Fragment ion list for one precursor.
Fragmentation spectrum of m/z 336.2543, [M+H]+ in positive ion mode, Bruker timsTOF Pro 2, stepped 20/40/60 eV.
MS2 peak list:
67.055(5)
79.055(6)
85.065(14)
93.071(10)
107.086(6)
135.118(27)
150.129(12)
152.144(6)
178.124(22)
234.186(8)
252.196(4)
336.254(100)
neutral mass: 335.2460
precursor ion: C20H34NO3+
fragments: 234.186 C15H24NO+; 178.124 C11H16NO+; 150.129 C10H16N+; 135.118 C10H15+; 107.086 C8H11+; 93.071 C7H9+; 85.065 C5H9O+; 79.055 C6H7+
formula: C20H33NO3
rdbe: 5
groups: amide
smiles: C1COC(COC(C(=O)N2CC3CC4CC(C3)CC2C4)C(C)C)C1
